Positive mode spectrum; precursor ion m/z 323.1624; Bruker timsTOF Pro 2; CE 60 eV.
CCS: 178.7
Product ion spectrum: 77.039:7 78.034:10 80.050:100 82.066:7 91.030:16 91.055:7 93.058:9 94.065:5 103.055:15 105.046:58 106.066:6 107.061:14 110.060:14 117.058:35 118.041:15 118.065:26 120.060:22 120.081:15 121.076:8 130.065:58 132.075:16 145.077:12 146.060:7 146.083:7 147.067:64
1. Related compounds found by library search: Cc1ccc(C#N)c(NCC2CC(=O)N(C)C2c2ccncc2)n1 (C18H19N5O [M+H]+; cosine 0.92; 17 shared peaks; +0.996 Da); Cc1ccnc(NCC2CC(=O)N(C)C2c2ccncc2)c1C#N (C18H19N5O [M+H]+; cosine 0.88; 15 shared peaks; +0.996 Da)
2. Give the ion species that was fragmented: [M+H]+
3. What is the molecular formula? C17H18N6O
4. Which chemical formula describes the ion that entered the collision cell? C17H19N6O+
5. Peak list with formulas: 147.067 C7H7N4+, 130.065 C9H8N+, 117.058 C8H7N+, 105.046 C6H5N2+, 80.050 C5H6N+
6. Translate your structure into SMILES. Cc1cc(C#N)nc(NCC2CC(=O)N(C)C2c2ccncc2)n1
